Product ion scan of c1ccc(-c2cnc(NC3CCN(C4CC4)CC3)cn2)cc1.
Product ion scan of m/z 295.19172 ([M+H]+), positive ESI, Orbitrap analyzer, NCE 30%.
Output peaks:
intense (>30%):
124.11177 [C8H14N+]
moderate (5-30%):
70.06484 [C4H8N+], 96.08048 [C6H10N+], 224.11828 [C14H14N3+], 238.13400 [C15H16N3+], 295.19205 [C18H23N4+]
faint (<5%):
55.05407 [C4H7+], 72.08048 [C4H10N+]
